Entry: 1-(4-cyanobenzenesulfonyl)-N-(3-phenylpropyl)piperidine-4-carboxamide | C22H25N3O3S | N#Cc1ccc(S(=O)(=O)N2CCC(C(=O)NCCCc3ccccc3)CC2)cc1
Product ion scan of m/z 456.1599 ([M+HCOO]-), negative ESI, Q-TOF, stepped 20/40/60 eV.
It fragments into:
**Strong** 410.154
**Medium** 456.159, 346.192, 216.139, 165.997, 118.030, 102.034
**Weak** 176.108
Collision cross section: 206.8
